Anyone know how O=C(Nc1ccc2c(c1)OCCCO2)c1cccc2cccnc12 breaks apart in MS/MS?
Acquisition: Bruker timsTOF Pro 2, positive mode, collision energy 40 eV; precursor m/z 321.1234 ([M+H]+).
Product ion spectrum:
m/z 121.0651 I 2
m/z 128.0499 I 29
m/z 156.0450 I 100
m/z 303.1133 I 14
